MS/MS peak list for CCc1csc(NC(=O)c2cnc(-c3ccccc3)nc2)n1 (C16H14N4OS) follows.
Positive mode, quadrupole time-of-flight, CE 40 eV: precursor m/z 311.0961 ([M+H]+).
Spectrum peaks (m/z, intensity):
peak | ProductMz | Rel. Int. | Annotation
1 | 79.029 | 51 | C4H3N2+
2 | 104.050 | 127 | 
3 | 130.065 | 92 | 
4 | 155.028 | 919 | C6H7N2OS+
5 | 157.077 | 999 | C10H9N2+
6 | 180.060 | 62 | 
7 | 183.056 | 189 | C11H7N2O+
8 | 208.054 | 183 | 
